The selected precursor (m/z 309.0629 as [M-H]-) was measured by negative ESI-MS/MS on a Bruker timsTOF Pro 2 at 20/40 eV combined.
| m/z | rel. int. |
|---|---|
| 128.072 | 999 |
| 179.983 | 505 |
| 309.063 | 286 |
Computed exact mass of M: 310.0696. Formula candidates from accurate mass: C12H14ClF3N2O2 (+1.9 ppm), C9H16Cl2N6O2 (-3.2 ppm), C11H17F2N2O2PS (-4.7 ppm); 65 CHNOPSFCl formulas within 10 ppm. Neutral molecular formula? C12H14ClF3N2O2. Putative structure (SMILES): CC(C)C(O)CNC(=O)c1ncc(C(F)(F)F)cc1Cl. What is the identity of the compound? 3-chloro-N-(2-hydroxy-3-methylbutyl)-5-(trifluoromethyl)pyridine-2-carboxamide.
